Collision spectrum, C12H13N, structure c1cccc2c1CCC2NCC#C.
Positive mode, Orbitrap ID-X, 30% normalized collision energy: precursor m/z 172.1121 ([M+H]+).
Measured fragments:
56.0492	8
115.0539	5
117.0694	100
